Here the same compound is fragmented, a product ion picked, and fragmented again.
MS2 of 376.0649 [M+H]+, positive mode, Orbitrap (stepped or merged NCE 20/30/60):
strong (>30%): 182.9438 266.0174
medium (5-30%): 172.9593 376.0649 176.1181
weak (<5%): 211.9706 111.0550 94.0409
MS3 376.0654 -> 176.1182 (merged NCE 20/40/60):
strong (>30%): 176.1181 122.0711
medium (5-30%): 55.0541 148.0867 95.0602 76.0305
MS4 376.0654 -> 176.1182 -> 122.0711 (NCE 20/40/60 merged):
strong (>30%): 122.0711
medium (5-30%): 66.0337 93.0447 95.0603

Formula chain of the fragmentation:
C17H19BrN3O2+ -(C7H5BrO2)-> C10H14N3+ -(C4H6)-> C6H8N3+
formula	C17H18BrN3O2
smiles	c1ccc(C(=O)N2CCC(COc3ccc(C)nn3)C2)cc1Br
